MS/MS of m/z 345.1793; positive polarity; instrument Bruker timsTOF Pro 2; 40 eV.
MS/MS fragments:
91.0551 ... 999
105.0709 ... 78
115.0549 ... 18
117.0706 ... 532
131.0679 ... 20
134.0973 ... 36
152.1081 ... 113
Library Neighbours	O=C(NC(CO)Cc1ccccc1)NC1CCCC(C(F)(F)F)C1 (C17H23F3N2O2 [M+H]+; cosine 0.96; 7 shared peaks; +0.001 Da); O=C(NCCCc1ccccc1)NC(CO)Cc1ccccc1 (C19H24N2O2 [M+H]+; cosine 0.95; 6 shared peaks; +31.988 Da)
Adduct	[M+H]+
Candidate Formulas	C13H29ClN2O6 (+1.8 ppm), C17H23F3N2O2 (+2.5 ppm), C12H24ClF3N6 (+5.0 ppm), C13H30FN2O3PS (+6.2 ppm), C15H22F6N2 (+9.6 ppm); 51 CHNOPSFCl formulas within 10 ppm
Formula	C17H23F3N2O2
Precursor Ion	C17H24F3N2O2+
Groups	alcohol, urea, benzene ring, trifluoromethyl
Smiles	O=C(NC1CCC(C(F)(F)F)CC1)NC(CO)Cc1ccccc1
